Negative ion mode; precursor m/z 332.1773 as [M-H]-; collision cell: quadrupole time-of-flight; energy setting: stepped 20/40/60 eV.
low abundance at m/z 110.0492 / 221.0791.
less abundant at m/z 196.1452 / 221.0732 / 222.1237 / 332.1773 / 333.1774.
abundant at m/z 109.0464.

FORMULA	C18H24FN3O2
SMILES	CC1(C)C2CN(C(=O)NCCNC(=O)Cc3cccc(F)c3)CC21
